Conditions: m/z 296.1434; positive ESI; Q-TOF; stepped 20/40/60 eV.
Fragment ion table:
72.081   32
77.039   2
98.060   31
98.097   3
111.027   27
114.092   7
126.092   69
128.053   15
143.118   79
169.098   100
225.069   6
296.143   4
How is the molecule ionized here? [M+H]+
Neutral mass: 295.1354
Write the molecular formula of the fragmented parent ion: C14H22N3O2S+
Assign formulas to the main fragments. 169.098 C8H13N2O2+; 143.118 C7H15N2O+; 126.092 C7H12NO+
Give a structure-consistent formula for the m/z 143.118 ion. C7H15N2O+
Name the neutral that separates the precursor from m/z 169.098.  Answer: C6H9NS
Elemental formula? C14H21N3O2S
Q: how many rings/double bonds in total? 6
Which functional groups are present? amide; urea; pyrrolidine; thiophene
Please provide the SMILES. O=C(NCCC(=O)N1CCCC1)NCCc1cccs1
